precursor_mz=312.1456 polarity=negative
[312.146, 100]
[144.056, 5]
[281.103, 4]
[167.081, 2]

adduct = [M-H]-
candidate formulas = C11H20ClN9 (-0.5 ppm), C16H19N5O2 (-3.2 ppm), C14H18F3N5 (+4.6 ppm); 13 CHNOPSFCl formulas within 5 ppm
formula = C16H19N5O2
neutral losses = CH5N (methylamine) to 281.103
smiles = CNC(=O)C1CCCCN1C(=O)c1cccc(-c2ncn[nH]2)c1
instrument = Orbitrap ID-X
collision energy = 20% (normalized)
